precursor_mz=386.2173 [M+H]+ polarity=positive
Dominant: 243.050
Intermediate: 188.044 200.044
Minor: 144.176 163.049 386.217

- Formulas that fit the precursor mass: C18H26F3N5O (+2.8 ppm), C20H27N5O3 (-3.5 ppm), C19H35Cl2F2N (-3.7 ppm), C17H30F3NO5 (+6.3 ppm); 51 CHNOPSFCl formulas within 10 ppm
- Based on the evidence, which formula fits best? C18H26F3N5O
- Resolved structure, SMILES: CC(C)CN(CC(C)(C)C)C(=O)NCc1nnc2ccc(C(F)(F)F)cn12
- Instrument: Bruker timsTOF Pro 2
- CE: 40 eV
- CCS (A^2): 191.8
